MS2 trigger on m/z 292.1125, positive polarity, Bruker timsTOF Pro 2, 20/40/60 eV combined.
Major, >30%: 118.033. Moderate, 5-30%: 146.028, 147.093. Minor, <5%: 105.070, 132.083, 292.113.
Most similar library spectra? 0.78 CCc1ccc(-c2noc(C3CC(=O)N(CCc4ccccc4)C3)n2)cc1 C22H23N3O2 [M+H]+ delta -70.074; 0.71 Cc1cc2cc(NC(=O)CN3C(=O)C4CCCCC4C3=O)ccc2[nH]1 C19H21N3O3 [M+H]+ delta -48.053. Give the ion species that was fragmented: [M+H]+. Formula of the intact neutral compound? C14H17N3O2S. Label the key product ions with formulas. 147.093 C9H11N2+, 118.033 C4H8NOS+. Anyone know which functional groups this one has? amide; thioether; benzene ring. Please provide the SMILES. CCc1ccc(-c2noc(CSCC(=O)NC)n2)cc1.
